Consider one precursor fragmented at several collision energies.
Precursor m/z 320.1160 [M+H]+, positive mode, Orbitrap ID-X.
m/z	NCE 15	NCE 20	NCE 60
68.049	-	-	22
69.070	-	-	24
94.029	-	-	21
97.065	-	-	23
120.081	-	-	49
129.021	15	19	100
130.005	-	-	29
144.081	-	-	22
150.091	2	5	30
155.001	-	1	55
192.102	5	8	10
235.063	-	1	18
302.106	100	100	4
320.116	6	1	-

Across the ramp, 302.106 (C16H17ClN3O+) is the base peak at the low end and 129.021 (C5H6ClN2+) at the high end.
{"formula": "C16H18ClN3O2", "smiles": "O=C(CC1(n2cccc2)CCOCC1)Nc1ccc(Cl)cn1"}
